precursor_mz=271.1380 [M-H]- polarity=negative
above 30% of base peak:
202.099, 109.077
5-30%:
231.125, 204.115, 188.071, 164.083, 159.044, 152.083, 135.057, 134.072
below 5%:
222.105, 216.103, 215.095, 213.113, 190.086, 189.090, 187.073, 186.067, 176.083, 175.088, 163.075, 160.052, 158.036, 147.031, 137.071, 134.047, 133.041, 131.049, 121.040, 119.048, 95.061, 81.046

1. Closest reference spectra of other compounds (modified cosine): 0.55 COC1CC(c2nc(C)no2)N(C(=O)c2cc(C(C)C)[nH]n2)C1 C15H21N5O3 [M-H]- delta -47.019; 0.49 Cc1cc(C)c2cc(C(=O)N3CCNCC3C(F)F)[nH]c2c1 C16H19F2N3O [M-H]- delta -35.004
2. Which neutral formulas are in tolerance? C12H18F2N4O (+1.5 ppm), C10H23F2N2O2P (-4.6 ppm), C11H22F2O5 (+6.4 ppm); 10 CHNOPSFCl formulas within 10 ppm
3. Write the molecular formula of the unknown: C12H18F2N4O
4. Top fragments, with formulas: 231.125 C12H15N4O-; 202.099 C11H12N3O-; 109.077 C6H9N2-
5. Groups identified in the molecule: amide, secondary amine, piperidine, pyrazole
6. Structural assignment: CC(C)c1cc(C(=O)NC2CNCCC2(F)F)n[nH]1
7. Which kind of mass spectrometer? Bruker timsTOF Pro 2
8. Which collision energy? 40 eV
9. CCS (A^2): 166.1
